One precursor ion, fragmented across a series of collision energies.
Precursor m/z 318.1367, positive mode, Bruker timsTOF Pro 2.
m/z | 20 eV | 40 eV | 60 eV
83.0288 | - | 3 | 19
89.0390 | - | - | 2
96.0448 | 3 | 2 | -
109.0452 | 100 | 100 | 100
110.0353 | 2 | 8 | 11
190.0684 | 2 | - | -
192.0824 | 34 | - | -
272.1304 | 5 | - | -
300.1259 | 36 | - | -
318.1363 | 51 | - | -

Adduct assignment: [M+H]+
What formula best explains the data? C15H16FN5O2
Identified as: N-{1-[(4-fluorophenyl)methyl]-2-oxopyrrolidin-3-yl}-2-methyl-2H-1,2,3-triazole-4-carboxamide
Candidate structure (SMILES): C1CC(NC(=O)c2cnn(C)n2)C(=O)N1Cc1ccc(F)cc1
